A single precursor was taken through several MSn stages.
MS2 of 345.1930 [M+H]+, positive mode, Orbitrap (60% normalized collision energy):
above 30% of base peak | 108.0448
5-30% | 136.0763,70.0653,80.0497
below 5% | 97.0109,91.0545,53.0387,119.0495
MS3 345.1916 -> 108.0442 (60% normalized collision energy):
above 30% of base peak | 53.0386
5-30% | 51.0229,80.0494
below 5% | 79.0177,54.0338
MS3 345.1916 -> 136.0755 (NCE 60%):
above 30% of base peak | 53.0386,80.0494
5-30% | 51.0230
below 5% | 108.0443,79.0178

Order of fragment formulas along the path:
C18H25N4O3+ -(C12H19N3O2)-> C6H6NO+
C18H25N4O3+ -(C10H15N3O2)-> C8H10NO+
1. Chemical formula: C18H24N4O3
2. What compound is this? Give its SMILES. CCOc1ccc(CN2CCC(NC(=O)NCc3ccco3)C2)cn1
3. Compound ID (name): 3-{1-[(6-ETHOXYPYRIDIN-3-YL)METHYL]PYRROLIDIN-3-YL}-1-[(FURAN-2-YL)METHYL]UREA
